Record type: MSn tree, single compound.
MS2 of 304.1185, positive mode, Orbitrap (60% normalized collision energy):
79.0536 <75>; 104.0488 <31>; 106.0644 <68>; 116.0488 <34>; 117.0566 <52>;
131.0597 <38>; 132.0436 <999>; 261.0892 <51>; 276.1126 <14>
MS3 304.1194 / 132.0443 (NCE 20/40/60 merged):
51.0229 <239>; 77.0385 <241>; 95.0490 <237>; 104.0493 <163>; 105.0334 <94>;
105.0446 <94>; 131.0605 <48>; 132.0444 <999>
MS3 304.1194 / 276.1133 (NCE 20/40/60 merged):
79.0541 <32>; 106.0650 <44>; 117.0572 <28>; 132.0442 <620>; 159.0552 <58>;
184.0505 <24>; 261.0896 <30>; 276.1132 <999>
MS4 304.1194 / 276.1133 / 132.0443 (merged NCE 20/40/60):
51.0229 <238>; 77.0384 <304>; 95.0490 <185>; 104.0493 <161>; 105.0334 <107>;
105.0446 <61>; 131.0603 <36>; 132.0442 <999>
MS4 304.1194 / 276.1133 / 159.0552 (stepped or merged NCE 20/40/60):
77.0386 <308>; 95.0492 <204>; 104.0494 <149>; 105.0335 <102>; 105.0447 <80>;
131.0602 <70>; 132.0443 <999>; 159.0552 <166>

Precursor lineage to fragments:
C17H14N5O+, minus N2 gives C17H14N3O+
Question: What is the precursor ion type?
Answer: [M+H]+
Question: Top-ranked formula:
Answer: C17H13N5O
Question: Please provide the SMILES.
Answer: Cc1ccc(-n2nnnc2-c2c[nH]c3ccccc3c2=O)cc1
